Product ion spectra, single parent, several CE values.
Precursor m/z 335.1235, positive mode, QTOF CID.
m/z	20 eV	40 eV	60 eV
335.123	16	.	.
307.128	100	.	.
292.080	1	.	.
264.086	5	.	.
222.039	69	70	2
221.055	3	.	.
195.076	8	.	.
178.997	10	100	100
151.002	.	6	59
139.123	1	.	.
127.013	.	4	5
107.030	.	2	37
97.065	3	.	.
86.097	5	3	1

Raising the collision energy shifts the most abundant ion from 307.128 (C16H20FN2OS+) to 178.997 (C9H4FOS+).
Give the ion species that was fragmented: [M+H]+. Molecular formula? C17H19FN2O2S. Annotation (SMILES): CCCC1(C)C(=O)NCCN1C(=O)c1cc2cc(F)ccc2s1.
